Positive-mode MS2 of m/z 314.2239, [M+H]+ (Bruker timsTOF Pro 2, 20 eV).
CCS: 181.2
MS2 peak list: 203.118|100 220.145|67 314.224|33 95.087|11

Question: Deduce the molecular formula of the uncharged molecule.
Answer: C19H27N3O
Question: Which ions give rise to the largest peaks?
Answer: 220.145 C12H18N3O+; 203.118 C12H15N2O+; 95.087 C7H11+
Question: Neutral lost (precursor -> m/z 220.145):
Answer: C7H10
Question: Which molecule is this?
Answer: 4-[(pyridin-3-yl)methyl]-N-{spiro[2.4]heptan-4-yl}piperidine-1-carboxamide
Question: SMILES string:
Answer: O=C(NC1CCCC12CC2)N1CCC(Cc2cccnc2)CC1
